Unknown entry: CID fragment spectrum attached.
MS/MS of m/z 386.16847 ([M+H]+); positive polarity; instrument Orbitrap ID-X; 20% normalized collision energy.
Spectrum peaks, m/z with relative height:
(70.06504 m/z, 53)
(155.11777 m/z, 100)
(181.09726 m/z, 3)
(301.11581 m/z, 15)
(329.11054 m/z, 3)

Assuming [M+H]+, what neutral mass results? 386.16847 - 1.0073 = 385.1612 Da.
formula_candidates=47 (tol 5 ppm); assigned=C18H22F3N3O3; error=-0.3 ppm; rdbe=8
Candidate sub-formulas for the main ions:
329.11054 C15H16F3N2O3+, loss of C3H7N
301.11581 C14H16F3N2O2+, loss of C4H7NO
181.09726 C9H13N2O2+, loss of C9H10F3NO
155.11777 C8H15N2O+, loss of C10H8F3NO2
70.06504 C4H8N+, loss of C14H15F3N2O3; pyrrolinium (proline/pyrrolidine immonium)
Bond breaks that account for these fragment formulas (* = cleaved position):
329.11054 *C(=O)C1CCCN1C(=O)NCCc1ccc(OC(F)(F)F)cc1
301.11581 *C1CCCN1C(=O)NCCc1ccc(OC(F)(F)F)cc1
181.09726 *C(=O)N1CCCC1C(=O)NC1CC1
155.11777 *N1CCCC1C(=O)NC1CC1
Conclusion: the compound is O=C(NC1CC1)C1CCCN1C(=O)NCCc1ccc(OC(F)(F)F)cc1, formula C18H22F3N3O3.
